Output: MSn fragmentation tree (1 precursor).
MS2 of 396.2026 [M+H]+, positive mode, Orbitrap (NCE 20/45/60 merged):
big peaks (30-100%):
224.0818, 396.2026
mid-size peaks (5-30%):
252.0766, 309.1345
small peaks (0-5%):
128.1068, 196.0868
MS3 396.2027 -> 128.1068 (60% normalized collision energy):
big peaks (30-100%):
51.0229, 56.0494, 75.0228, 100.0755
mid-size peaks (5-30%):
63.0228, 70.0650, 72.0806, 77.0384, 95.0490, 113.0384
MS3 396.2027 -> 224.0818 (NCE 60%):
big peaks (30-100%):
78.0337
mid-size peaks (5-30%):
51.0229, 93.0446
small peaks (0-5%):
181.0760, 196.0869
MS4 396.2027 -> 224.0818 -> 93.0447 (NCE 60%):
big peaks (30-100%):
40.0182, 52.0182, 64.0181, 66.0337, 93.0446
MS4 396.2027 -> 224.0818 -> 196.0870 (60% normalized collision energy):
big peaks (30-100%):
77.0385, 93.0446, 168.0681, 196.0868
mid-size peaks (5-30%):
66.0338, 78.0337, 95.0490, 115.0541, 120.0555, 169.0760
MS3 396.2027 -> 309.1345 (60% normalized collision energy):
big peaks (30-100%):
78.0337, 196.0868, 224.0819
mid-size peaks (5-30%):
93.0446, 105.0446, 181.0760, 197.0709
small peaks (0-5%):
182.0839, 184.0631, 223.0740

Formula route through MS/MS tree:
C21H26N5O3+ -(C14H12N4O2)-> C7H14NO+
C21H26N5O3+ -(C8H16N2O2)-> C13H10N3O+ -(C8H5NO)-> C5H5N2+
C21H26N5O3+ -(C8H16N2O2)-> C13H10N3O+ -(CO)-> C12H10N3+
C21H26N5O3+ -(C4H9NO)-> C17H17N4O2+
Deduce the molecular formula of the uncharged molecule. C21H25N5O3. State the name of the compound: N-[3-(MORPHOLIN-4-YL)PROPYL]-2-{2-OXO-3-PHENYL-1H,2H,3H-IMIDAZO[4,5-B]PYRIDIN-1-YL}ACETAMIDE. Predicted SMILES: O=C(Cn1c(=O)n(-c2ccccc2)c2ncccc21)NCCCN1CCOCC1.
